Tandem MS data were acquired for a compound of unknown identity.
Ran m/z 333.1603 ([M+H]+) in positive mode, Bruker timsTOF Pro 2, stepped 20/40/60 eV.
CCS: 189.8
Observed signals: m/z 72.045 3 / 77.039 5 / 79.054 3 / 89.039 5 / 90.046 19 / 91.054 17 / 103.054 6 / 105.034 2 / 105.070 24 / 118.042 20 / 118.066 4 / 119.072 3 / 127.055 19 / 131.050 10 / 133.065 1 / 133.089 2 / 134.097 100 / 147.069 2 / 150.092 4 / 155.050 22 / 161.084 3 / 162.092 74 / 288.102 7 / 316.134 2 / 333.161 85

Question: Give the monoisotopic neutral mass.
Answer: 332.1525
Question: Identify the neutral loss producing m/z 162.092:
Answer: C11H9NO
Question: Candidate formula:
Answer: C21H20N2O2
Question: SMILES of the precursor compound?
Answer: CN(C)C(=O)c1ccc(CNC(=O)c2cccc3ccccc23)cc1
